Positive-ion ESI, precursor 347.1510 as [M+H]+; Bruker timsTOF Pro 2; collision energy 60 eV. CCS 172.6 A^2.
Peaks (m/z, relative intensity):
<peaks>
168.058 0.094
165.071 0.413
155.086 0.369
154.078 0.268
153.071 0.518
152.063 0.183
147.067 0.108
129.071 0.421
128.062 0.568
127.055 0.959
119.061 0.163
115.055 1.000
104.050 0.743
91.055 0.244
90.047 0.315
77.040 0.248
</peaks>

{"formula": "C20H18N4O2", "smiles": "OC(COc1cccc2ccccc12)Cn1nnc(-c2ccccc2)n1"}
